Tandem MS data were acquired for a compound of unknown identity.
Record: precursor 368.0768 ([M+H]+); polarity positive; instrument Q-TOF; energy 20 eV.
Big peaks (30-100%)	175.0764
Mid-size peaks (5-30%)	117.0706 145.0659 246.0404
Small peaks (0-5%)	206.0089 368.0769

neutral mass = 367.0690
precursor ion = C17H16F2NO4S+
formula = C17H15F2NO4S
rdbe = 10
smiles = O=S(=O)(c1cccc(F)c1F)N1CCCC1c1ccc2c(c1)OCO2
